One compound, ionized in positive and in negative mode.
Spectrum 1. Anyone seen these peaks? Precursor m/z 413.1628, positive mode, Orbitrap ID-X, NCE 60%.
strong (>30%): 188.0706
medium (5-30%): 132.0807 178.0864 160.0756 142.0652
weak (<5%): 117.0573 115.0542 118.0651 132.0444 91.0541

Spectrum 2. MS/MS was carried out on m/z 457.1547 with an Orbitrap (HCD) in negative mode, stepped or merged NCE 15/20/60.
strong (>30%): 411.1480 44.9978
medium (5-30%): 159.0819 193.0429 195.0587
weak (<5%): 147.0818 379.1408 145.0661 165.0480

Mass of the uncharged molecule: 412.1555 from 413.1628 as [M+H]+, 412.1565 from 457.1547 as [M+HCOO]-.
Q: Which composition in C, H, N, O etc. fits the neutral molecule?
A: C23H25ClN2O3
Q: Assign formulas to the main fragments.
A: from the [M+H]+ precursor, 188.0706 C11H10NO2+; 160.0756 C10H10NO+; 142.0652 C10H8N+; 132.0807 C9H10N+; 117.0573 C8H7N+
Q: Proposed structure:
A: C(=O)(NCC1(c2ccc(Cl)cc2)CCOCC1)c1ccc2c(c1)CCC(=O)N2C
